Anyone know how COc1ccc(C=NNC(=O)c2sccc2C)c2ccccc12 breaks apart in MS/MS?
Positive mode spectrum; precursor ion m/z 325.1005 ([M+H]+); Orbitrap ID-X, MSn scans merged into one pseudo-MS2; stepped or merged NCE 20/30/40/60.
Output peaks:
- intense (> 30 %): 53.039,114.046 [C9H6+],125.005 [C6H5OS+],140.049 [C10H6N+],141.057 [C10H7N+],169.052 [C11H7NO+],184.076 [C12H10NO+],325.101 [C18H17N2O2S+]
- moderate (5–30 %): 97.011 [C5H5S+],113.038 [C9H5+],142.032 [C6H8NOS+],227.082 [C13H11N2O2+]
